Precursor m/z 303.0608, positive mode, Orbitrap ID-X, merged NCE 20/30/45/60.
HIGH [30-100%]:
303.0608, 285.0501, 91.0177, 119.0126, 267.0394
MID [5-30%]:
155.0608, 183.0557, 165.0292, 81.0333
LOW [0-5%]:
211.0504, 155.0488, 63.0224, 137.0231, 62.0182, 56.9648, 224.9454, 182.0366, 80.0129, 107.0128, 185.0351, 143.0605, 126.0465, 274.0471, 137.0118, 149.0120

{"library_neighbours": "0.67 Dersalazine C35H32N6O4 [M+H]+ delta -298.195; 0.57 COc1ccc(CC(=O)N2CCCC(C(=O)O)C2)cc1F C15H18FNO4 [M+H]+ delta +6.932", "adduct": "[M+H]+", "neutral_mass": "302.0539", "candidate_formulas": "C23H7F (+1.1 ppm), C14H10N2O6 (-1.2 ppm), C15H14N2OS2 (-4.1 ppm); 30 CHNOPSFCl formulas within 5 ppm", "formula": "C14H10N2O6", "fragments": "285.0501 C14H9N2O5+; 267.0394 C14H7N2O4+; 211.0504 C12H7N2O2+; 183.0557 C11H7N2O+; 165.0292 C7H5N2O3+; 119.0126 C7H3O2+; 91.0177 C6H3O+; 63.0224 C5H3+", "groups": "carboxylic acid; phenol; benzene ring", "name": "Olsalazine", "smiles": "O=C(O)c1cc(N=Nc2ccc(O)c(C(=O)O)c2)ccc1O"}
